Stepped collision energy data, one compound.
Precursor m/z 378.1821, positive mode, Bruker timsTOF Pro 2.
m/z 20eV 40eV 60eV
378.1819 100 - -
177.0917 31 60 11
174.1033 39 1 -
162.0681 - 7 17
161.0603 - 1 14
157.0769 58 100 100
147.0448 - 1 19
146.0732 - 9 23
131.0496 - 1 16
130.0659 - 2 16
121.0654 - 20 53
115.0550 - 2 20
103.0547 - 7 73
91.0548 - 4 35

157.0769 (C10H9N2+) becomes the base peak at high energy, while 378.1819 (C22H24N3O3+) holds that role at low energy.
adduct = [M+H]+
fragments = 177.0917 C11H13O2+; 174.1033 C10H12N3+; 162.0681 C8H8N3O+; 161.0603 C10H9O2+; 157.0769 C10H9N2+; 147.0448 C9H7O2+; 146.0732 C8H8N3+; 131.0496 C9H7O+
formula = C22H23N3O3
smiles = COc1ccc(OC)c(C2CC2C(=O)NCc2ncc(-c3ccccc3)[nH]2)c1
